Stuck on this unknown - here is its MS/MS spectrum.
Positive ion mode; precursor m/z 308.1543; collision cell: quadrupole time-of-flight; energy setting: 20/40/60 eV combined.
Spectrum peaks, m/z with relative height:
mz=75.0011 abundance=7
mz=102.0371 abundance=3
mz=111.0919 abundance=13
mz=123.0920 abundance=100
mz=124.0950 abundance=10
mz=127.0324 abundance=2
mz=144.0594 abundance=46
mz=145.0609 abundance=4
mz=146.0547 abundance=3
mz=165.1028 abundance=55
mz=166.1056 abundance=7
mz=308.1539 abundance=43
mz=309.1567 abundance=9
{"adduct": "[M+H]+", "formula": "C14H21N5OS", "groups": "amide, pyrazole", "smiles": "CCCc1nnc(NC(=O)CCc2c(C)nn(C)c2C)s1", "name": "N-(5-propyl-1,3,4-thiadiazol-2-yl)-3-(1,3,5-trimethyl-1H-pyrazol-4-yl)propanamide"}
